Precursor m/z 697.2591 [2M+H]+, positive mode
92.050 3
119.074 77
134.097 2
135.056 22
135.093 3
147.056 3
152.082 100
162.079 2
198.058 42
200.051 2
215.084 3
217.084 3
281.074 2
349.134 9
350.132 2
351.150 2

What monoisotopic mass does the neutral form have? 348.1256. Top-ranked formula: C16H20N4O3S. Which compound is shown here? 1-[1-(2-methanesulfonamidophenyl)ethyl]-3-[(pyridin-3-yl)methyl]urea. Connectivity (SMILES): CC(NC(=O)NCc1cccnc1)c1ccccc1NS(C)(=O)=O. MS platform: Bruker timsTOF Pro 2. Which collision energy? 60 eV. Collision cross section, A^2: 236.2.
